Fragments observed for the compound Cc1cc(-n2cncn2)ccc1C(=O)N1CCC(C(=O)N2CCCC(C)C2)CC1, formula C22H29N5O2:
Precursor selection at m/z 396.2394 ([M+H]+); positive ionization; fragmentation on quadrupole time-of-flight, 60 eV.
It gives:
77.038	6	C6H5+
78.035	5	C5H4N+
89.039	6	C7H5+
100.112	5	C6H14N+
104.050	49	C7H6N+
131.061	33	C8H7N2+
132.045	42	C8H6NO+
158.072	37	C9H8N3+
159.065	100	C8H7N4+
160.086	4	C9H10N3+
186.067	97	C10H8N3O+
CCS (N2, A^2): 218.6
